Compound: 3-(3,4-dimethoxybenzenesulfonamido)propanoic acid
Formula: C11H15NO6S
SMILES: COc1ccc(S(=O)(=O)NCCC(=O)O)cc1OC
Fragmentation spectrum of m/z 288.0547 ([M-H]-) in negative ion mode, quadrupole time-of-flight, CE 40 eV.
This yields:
mz <- c(122.0251, 136.0403, 137.0482, 172.0071, 185.9865, 201.0100, 216.0347)
intensity <- c(999, 59, 446, 56, 242, 608, 249)
Collision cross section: 160.3
